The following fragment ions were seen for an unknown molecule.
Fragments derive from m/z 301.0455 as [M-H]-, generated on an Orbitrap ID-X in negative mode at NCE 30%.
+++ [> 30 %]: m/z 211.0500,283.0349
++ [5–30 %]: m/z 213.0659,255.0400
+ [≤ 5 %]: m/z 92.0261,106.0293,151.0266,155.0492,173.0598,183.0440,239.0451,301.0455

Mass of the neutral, [M-H]- basis: 301.0455 + 1.0073 = 302.0528 Da
5 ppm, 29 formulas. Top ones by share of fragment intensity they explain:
C9H11ClN6O4 -0.8 ppm, 97%
C10H14F3O5P -1.1 ppm, 94%
C14H10N2O6 -3.7 ppm, 100%
Chosen: C14H10N2O6. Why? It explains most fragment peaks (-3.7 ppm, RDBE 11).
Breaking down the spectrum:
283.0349 C14H7N2O5-, loss of water (H2O)
255.0400 C13H7N2O4-, loss of formic acid (or H2O + CO) (CH2O2)
239.0451 C13H7N2O3-, loss of CH2O3
213.0659 C12H9N2O2-, loss of C2O4
211.0500 C12H7N2O2-, loss of C2H2O4
Fragment-to-structure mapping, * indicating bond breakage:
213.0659 *c1cc(N=Nc2ccc(O)c(*)c2)ccc1O
211.0500 *c1cc(N=Nc2ccc(O)c(*)c2)ccc1O
Compound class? Azobenzenes
Verdict: Olsalazine, formula C14H10N2O6, SMILES O=C(O)c1cc(N=Nc2ccc(O)c(C(=O)O)c2)ccc1O.
